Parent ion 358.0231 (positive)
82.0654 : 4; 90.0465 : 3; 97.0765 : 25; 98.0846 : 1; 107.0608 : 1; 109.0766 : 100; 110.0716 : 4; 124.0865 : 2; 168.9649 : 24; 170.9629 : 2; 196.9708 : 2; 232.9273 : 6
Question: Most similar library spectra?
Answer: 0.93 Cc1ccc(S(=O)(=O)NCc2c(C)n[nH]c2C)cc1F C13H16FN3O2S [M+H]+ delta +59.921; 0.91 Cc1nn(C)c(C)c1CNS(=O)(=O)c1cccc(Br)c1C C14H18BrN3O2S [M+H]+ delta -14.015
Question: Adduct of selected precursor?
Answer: [M+H]+
Question: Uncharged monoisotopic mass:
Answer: 357.0147
Question: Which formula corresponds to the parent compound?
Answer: C13H16BrN3O2S
Question: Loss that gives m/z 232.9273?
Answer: C6H11N3
Question: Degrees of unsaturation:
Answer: 7
Question: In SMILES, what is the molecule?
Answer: Cc1cc(Br)cc(S(=O)(=O)NCc2cnn(C)c2C)c1
Question: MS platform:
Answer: Bruker timsTOF Pro 2
Question: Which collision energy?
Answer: 40 eV
Question: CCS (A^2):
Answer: 251.9
